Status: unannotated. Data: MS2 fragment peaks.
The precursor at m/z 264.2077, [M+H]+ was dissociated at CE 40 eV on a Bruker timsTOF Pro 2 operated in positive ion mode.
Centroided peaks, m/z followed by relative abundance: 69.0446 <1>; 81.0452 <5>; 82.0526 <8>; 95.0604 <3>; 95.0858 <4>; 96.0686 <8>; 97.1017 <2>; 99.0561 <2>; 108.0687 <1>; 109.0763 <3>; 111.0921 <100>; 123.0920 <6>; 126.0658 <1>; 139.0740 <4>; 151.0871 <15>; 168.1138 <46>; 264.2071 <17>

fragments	168.1138 C8H14N3O+; 151.0871 C8H11N2O+; 123.0920 C7H11N2+; 111.0921 C6H11N2+; 96.0686 C5H8N2+; 95.0858 C7H11+; 82.0526 C4H6N2+; 81.0452 C4H5N2+
formula	C15H25N3O
groups	amide, imidazole
smiles	CCCc1nccn1CC(=O)NC1CCCCCC1
